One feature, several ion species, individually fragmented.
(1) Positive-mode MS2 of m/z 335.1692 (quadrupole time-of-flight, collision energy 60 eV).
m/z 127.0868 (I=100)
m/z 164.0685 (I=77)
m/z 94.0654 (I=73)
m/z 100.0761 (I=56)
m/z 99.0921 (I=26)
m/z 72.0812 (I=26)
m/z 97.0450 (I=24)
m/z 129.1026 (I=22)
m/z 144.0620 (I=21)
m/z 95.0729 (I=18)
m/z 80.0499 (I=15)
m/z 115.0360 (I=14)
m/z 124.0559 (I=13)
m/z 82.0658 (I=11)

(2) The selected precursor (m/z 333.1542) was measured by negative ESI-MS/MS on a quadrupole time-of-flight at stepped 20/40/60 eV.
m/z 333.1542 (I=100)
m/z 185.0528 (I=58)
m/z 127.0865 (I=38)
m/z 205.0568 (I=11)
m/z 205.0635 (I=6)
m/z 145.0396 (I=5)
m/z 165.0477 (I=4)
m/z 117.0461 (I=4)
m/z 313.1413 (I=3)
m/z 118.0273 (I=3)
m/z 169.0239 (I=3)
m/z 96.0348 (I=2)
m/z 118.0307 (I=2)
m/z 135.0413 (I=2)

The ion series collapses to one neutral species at 334.1619 from 335.1692 as [M+H]+, 334.1615 from 333.1542 as [M-H]-.
FORMULA	C14H21F3N4O2
FRAGMENTS	from the [M-H]- precursor, 185.0528 C8H7F2N2O-; 127.0865 C6H11N2O-; 117.0461 C7H5N2-
SMILES	CCN1CCN(C(=O)NCC23CNCC2(C(F)(F)F)C3)CC1=O
